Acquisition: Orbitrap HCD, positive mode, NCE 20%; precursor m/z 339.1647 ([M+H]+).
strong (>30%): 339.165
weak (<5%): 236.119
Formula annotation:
C16H23FN4OS
Which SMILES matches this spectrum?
CCc1ncnc(N2CCCC(C(=O)N3CCSCC3)C2)c1F
